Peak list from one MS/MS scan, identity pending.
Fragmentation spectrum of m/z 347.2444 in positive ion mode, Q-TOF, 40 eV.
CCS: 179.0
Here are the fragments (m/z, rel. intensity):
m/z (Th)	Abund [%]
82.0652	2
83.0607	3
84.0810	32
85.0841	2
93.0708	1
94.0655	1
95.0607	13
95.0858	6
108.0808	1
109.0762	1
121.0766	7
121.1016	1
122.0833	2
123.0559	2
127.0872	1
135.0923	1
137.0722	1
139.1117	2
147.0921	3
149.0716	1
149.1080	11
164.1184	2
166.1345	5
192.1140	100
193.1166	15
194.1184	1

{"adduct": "[M+H]+", "neutral_mass": "346.2369", "precursor_ion": "C19H31N4O2+", "fragments": "192.1140 C10H14N3O+, 166.1345 C9H16N3+, 149.1080 C9H13N2+, 147.0921 C9H11N2+, 121.0766 C7H9N2+, 95.0858 C7H11+, 95.0607 C5H7N2+, 84.0810 C5H10N+", "diagnostic_ions": "84.0810 = tetrahydropyridinium (piperidine type)", "formula": "C19H30N4O2", "rdbe": "7", "groups": "urea; piperidine; pyrazole", "smiles": "C12(CCCC1NC(=O)N1CCCCC1c1ccnn1C)CCOCC2"}
